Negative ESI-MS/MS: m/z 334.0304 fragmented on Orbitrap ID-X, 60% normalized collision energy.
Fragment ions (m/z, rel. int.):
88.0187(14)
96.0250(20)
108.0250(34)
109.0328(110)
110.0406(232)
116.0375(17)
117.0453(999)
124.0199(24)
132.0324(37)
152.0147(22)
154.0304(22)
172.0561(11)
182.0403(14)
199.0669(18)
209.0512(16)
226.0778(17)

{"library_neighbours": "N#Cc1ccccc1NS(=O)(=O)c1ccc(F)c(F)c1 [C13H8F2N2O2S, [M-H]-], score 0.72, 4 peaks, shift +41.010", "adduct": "[M-H]-", "formula": "C14H10FN3O4S", "fragments": "117.0453 C7H5N2-; 110.0406 C6H5FN-; 108.0250 C6H3FN-", "smiles": "O=C(O)c1cc(F)ccc1NS(=O)(=O)c1c[nH]c2ncccc12"}
